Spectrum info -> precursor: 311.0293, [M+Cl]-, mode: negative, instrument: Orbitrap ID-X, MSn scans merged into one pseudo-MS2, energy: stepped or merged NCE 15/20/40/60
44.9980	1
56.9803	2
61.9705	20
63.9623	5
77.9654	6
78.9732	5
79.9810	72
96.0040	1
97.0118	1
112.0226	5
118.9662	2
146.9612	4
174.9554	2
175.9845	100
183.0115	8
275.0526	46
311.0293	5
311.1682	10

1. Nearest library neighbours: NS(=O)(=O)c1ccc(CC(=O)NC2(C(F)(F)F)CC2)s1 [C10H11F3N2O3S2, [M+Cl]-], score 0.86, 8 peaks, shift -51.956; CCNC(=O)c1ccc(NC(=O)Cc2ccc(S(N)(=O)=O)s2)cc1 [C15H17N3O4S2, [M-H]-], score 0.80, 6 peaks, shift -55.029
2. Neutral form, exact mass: 276.0602
3. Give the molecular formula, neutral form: C10H16N2O3S2
4. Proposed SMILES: CCC(C)NC(=O)c1cc(S(N)(=O)=O)c(C)s1
